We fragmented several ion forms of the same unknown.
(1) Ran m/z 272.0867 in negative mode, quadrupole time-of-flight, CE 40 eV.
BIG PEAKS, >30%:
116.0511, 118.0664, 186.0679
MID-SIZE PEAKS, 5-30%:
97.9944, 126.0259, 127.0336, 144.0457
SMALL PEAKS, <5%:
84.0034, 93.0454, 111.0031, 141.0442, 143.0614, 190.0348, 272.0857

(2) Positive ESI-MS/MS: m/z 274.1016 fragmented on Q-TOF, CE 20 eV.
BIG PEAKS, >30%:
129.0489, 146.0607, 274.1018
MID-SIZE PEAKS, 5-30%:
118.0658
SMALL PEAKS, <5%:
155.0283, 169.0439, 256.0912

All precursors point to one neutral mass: 273.0940 from 272.0867 as [M-H]-, 273.0943 from 274.1016 as [M+H]+.
1. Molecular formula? C14H15N3OS
2. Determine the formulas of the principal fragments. from the [M+H]+ precursor, 146.0607 C9H8NO+, 129.0489 C5H9N2S+, 118.0658 C8H8N+
3. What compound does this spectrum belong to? N-(4-ethyl-1,3-thiazol-2-yl)-2-(pyridin-3-yl)cyclopropane-1-carboxamide
4. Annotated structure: CCc1csc(NC(=O)C2CC2c2cccnc2)n1
